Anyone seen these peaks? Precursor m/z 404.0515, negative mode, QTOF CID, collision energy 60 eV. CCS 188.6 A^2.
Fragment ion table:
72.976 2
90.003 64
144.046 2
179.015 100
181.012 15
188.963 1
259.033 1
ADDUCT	[M-H]-
NEUTRAL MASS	405.0584
PRECURSOR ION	C15H19ClN3O4S2-
FRAGMENTS	90.003 C2H4NOS-
FORMULA	C15H20ClN3O4S2
GROUPS	amide; sulfonamide; thioether; benzene ring; pyrrolidine; aryl chloride
SMILES	NC(=O)CSCCC(=O)Nc1ccc(Cl)c(S(=O)(=O)N2CCCC2)c1
